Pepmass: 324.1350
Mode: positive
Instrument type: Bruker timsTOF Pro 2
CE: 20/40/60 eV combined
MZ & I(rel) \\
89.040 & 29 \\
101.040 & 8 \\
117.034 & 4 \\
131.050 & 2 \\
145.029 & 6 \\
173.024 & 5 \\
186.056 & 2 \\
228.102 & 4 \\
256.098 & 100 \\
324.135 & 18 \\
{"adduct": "[M+H]+", "formula": "C18H17N3O3", "smiles": "O=C(c1cc(=O)c2ccccc2o1)N1CCCC1Cn1cccn1"}
